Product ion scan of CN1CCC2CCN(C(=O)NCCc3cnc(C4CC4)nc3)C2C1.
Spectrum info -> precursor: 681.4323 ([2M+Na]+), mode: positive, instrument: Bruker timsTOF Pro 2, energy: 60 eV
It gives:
# mz,rel. int.,Annotation
163.114,0.53,
163.124,0.34,C10H15N2+
212.080,1.00,C10H11N3NaO+
